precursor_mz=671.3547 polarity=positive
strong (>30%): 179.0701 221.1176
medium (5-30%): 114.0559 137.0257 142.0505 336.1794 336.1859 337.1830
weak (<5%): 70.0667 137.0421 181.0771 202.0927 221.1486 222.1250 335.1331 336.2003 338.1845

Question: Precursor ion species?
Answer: [2M+H]+
Question: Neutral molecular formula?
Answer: C18H25NO5
Question: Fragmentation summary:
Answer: 221.1176 C13H17O3+, 179.0701 C10H11O3+, 142.0505 C6H8NO3+
Question: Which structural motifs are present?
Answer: carboxylic acid; amide; benzene ring; pyrrolidine
Question: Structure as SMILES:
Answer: CCCOc1ccc(C(=O)N2CCC(C(=O)O)C2)cc1OCCC
Question: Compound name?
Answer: 1-(3,4-dipropoxybenzoyl)pyrrolidine-3-carboxylic acid
Question: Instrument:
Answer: Bruker timsTOF Pro 2
Question: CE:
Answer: 60 eV
Question: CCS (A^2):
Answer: 260.5
